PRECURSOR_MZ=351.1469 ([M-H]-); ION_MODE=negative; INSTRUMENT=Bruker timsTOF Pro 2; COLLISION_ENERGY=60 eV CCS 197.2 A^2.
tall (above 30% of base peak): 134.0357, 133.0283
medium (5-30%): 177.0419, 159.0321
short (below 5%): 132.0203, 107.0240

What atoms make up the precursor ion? C19H19N4O3-. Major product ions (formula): 177.0419 C7H5N4O2-; 159.0321 C7H3N4O-; 134.0357 C6H4N3O-. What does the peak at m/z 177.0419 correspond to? C7H5N4O2-. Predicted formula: C19H20N4O3. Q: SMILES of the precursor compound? COc1ccc(C2(NC(=O)c3cnc4[nH]c(=O)[nH]c4c3)CCCC2)cc1.
